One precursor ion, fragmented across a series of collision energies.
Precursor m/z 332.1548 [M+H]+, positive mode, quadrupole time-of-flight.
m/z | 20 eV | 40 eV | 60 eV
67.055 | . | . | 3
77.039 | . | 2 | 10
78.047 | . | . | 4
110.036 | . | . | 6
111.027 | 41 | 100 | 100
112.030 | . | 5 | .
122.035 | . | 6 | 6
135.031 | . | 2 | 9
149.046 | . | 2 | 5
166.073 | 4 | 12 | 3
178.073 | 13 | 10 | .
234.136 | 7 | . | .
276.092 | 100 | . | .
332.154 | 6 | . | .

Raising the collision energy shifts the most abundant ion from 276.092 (C12H14N5OS+) to 111.027 (C6H7S+).
1. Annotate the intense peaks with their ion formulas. 276.092 C12H14N5OS+; 178.073 C7H8N5O+; 166.073 C6H8N5O+; 111.027 C6H7S+
2. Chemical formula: C16H21N5OS
3. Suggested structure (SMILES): Cc1ccsc1CN(C)c1nc2c(cnn2C(C)(C)C)c(=O)[nH]1
